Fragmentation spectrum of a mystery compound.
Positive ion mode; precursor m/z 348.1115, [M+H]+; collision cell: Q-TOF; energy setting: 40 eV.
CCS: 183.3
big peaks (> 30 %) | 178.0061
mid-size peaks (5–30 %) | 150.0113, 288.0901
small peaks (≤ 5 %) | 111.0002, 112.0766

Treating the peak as [M+H]+ leaves a neutral of 348.1115 - 1.0073 = 347.1042 Da.
Exam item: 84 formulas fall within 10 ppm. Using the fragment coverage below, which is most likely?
C12H15F2N5O5 +0.3 ppm, 100%
C17H18ClN3O3 +1.6 ppm, 100%
C16H18N3O4P +2.1 ppm, 100%
C15H17N5O3S -2.8 ppm, 100%
C15H14FN5O4 +3.6 ppm, 100%
Both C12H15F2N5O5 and C17H18ClN3O3 rationalize the MS/MS pattern to the same extent, and the correct formula is C17H18ClN3O3 (+1.6 ppm, RDBE 10).
What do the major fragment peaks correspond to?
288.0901 C15H15ClN3O+, loss of C2H4O2
178.0061 C9H5ClNO+, loss of C8H14N2O2
150.0113 C8H5ClN+, loss of C9H14N2O3
111.0002 C6H4Cl+, loss of C11H15N3O3
Putative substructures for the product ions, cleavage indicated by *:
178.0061 *c1onc(-c2cccc(Cl)c2)c1*
111.0002 *c1cccc(Cl)c1
Compound: c1(Cl)cccc(-c2noc(C)c2C(=O)NCC2CCCC(=O)N2)c1; Formula: C17H18ClN3O3
